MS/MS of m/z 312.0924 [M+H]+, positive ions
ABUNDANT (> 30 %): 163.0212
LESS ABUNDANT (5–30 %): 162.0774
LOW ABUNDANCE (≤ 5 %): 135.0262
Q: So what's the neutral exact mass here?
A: 311.0841
Q: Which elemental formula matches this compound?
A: C15H13N5OS
Q: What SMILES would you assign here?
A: Cn1ncc2c(NCc3cc(-c4ccoc4)cs3)ncnc21
Q: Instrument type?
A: Orbitrap ID-X
Q: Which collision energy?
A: NCE 30%
